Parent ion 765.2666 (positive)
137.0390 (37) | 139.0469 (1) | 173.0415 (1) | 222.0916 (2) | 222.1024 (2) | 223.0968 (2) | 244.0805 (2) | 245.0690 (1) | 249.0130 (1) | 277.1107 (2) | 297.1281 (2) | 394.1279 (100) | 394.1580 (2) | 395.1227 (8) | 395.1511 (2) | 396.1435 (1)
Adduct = [2M+Na]+
Formula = C18H18FN5O3
Rdbe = 12
Smiles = Cc1ccc(F)c(C(=O)N2CCOCC2c2noc(-c3cnn(C)c3)n2)c1
Instrument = Bruker timsTOF Pro 2
Collision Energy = 60 eV
Ccs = 272.2
